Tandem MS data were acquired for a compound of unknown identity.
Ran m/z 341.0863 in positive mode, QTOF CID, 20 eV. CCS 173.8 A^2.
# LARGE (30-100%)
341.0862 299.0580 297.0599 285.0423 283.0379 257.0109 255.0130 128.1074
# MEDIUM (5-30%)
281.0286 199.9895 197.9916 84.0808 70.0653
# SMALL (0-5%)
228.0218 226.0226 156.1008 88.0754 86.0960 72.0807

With [M+H]+ as the ion type, we get M = 341.0863 - 1.0073 = 340.0790.
Allowing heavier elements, C15H21BrN2O2 fits at +1.1 ppm (RDBE 6).
Can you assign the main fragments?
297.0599 C13H18BrN2O+, loss of C2H4O
281.0286 C12H14BrN2O+, loss of C3H8O
255.0130 C10H12BrN2O+, loss of C5H10O
197.9916 C8H9BrN+, loss of C7H13NO2
128.1074 C7H14NO+, loss of C8H8BrNO
84.0808 C5H10N+, loss of C10H12BrNO2
70.0653 C4H8N+, loss of C11H14BrNO2
Fragment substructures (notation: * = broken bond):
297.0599 *CN(CC(=O)Nc1ccc(Br)cc1C)C1CC1
281.0286 *N(CC(=O)Nc1ccc(Br)cc1C)C1CC1
255.0130 *CN(*)CC(=O)Nc1ccc(Br)cc1C
128.1074 *CN(CCCO)C1CC1
In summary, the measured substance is Cc1cc(Br)ccc1NC(=O)CN(CCCO)C1CC1, of composition C15H21BrN2O2.
Closely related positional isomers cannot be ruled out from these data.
